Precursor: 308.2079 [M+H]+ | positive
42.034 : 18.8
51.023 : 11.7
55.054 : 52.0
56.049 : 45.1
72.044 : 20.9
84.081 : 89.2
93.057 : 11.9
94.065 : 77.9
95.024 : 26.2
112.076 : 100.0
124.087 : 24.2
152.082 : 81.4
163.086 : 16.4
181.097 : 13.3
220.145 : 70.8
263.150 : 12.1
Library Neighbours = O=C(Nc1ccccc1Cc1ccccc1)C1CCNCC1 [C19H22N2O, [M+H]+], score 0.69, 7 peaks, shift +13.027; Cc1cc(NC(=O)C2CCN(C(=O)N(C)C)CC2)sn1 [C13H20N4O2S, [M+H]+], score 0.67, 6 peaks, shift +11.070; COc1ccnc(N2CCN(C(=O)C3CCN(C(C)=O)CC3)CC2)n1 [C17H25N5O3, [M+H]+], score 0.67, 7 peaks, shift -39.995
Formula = C15H25N5O2
Fragments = 220.145 C12H18N3O+; 152.082 C7H10N3O+; 124.087 C6H10N3+; 112.076 C6H10NO+; 94.065 C6H8N+; 84.081 C5H10N+; 56.049 C3H6N+; 55.054 C4H7+
Diagnostic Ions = 84.081 = tetrahydropyridinium (piperidine type)
Smiles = CCc1nn(C)cc1NC(=O)C1CCN(C(=O)N(C)C)CC1
Instrument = Orbitrap ID-X, MSn scans merged into one pseudo-MS2
Collision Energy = stepped or merged NCE 20/30/40/60
